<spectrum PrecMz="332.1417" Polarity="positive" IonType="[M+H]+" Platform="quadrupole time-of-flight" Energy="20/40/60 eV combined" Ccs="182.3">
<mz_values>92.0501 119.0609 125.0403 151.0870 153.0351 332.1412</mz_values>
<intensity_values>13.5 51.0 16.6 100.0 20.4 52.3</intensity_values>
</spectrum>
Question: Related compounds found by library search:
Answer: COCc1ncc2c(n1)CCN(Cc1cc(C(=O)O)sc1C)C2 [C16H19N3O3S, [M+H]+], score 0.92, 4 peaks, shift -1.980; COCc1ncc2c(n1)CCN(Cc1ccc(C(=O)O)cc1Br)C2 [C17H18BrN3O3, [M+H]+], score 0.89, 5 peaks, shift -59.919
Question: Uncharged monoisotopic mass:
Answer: 331.1332
Question: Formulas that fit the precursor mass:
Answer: C18H22NO3P (+2.1 ppm), C17H18FN3O3 (+3.6 ppm), C9H22FN5O5S (+5.6 ppm); 55 CHNOPSFCl formulas within 10 ppm
Question: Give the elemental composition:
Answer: C17H18FN3O3
Question: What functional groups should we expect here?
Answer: carboxylic acid; methoxy; tertiary amine; benzene ring; pyrimidine; aryl fluoride
Question: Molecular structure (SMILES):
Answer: COCc1ncc2c(n1)CCN(Cc1ccc(C(=O)O)cc1F)C2
